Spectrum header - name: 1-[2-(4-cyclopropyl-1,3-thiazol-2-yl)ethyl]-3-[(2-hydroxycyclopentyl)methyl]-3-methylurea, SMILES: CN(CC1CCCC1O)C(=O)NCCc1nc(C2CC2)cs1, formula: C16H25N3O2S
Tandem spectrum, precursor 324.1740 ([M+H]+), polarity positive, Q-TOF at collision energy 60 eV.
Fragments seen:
139.0456=100; 152.0539=94; 124.0224=63; 99.0270=28; 97.0113=26; 195.0591=17; 81.0705=17; 112.1128=14; 138.0379=13; 167.0287=12; 70.9961=10; 79.0549=8; 119.0735=8; 91.0553=8; 82.0660=6; 118.0655=6
Collision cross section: 176.5
